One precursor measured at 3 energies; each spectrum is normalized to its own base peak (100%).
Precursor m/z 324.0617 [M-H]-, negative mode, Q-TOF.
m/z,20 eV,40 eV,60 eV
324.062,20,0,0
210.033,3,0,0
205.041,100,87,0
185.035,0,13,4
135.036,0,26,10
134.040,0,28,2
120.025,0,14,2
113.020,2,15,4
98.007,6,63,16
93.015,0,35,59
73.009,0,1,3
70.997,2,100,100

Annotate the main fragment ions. 205.041 C10H6FN2O2-, 185.035 C10H5N2O2-, 120.025 C7H3FN-, 113.020 C6H3F2-, 98.007 C4H4NS-, 93.015 C6H2F-. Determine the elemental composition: C14H13F2N3O2S. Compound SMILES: Cc1ncsc1C(=O)NCCNC(=O)c1ccc(F)cc1F.
